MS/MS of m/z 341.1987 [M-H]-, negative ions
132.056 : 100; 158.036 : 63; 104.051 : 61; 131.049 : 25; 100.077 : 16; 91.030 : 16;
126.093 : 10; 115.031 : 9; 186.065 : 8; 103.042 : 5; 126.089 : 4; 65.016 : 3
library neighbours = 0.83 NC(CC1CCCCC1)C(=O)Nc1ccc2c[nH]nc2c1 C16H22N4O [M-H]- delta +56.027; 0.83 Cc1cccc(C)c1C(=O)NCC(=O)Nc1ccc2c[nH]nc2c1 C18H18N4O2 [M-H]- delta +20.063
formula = C19H26N4O2
smiles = CC(C)(C)C(=O)NC1CCC(C(=O)Nc2ccc3c[nH]nc3c2)CC1
name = 4-(2,2-dimethylpropanamido)-N-(2H-indazol-6-yl)cyclohexane-1-carboxamide
instrument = Bruker timsTOF Pro 2
collision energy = 60 eV
ccs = 199.8
